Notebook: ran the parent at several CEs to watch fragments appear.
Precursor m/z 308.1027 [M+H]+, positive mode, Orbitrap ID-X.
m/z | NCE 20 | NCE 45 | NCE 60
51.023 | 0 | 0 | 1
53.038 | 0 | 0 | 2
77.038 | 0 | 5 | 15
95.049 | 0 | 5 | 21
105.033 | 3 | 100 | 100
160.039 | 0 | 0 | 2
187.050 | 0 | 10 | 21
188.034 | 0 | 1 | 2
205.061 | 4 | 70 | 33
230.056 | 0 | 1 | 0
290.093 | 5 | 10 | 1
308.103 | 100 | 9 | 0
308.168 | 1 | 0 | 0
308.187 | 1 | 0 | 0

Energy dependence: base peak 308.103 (C17H14N3O3+) at low CE -> 105.033 (C7H5O+) at high CE.
Major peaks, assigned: 290.093 C17H12N3O2+; 187.050 C10H7N2O2+; 105.033 C7H5O+; 77.038 C6H5+
Chemical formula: C17H13N3O3
Connectivity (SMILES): Cc1nc(NC(=O)c2ccccc2)nc2cc3c(cc12)OCO3
